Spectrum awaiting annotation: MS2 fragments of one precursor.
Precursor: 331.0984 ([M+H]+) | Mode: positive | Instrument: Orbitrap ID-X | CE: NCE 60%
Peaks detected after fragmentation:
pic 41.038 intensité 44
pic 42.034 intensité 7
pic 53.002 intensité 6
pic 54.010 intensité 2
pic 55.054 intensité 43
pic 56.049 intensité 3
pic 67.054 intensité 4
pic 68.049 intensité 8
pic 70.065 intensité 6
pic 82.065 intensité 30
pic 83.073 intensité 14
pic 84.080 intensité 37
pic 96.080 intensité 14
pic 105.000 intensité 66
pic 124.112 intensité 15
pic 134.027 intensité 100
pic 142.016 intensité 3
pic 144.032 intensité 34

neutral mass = 330.0917
precursor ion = C13H20ClN4O2S+
fragments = 144.032 C5H7ClN3+; 134.027 C4H8NO2S+; 105.000 C3H5O2S+; 96.080 C6H10N+; 84.080 C5H10N+; 82.065 C5H8N+; 55.054 C4H7+; 41.038 C3H5+
diagnostic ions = 84.080 = tetrahydropyridinium (piperidine type)
formula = C13H19ClN4O2S
rdbe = 6
groups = aniline nitrogen, sulfonamide, piperidine, pyrimidine, aryl chloride
smiles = CN(c1ncc(Cl)cn1)C1CCN(S(=O)(=O)C2CC2)CC1
name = 5-chloro-N-[1-(cyclopropanesulfonyl)piperidin-4-yl]-N-methylpyrimidin-2-amine
